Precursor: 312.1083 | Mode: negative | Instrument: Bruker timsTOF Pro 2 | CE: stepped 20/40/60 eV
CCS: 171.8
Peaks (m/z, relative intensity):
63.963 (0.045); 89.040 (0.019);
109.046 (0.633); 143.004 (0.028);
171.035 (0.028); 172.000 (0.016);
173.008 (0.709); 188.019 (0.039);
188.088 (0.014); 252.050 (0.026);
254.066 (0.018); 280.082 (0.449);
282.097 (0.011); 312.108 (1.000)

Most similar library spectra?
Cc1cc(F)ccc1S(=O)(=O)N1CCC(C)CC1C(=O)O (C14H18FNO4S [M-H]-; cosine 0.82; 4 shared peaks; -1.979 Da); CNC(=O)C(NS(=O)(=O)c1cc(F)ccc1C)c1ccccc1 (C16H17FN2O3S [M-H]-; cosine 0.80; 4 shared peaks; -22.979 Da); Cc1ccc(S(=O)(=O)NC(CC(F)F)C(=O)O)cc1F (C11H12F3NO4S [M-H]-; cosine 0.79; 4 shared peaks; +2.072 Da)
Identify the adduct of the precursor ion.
[M-H]-
Molecular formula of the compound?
C15H20FNO3S
Total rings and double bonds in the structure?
6
Can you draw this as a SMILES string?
COC1CC(NS(=O)(=O)Cc2cccc(F)c2)C12CCC2
So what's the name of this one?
1-(3-fluorophenyl)-N-{3-methoxyspiro[3.3]heptan-1-yl}methanesulfonamide
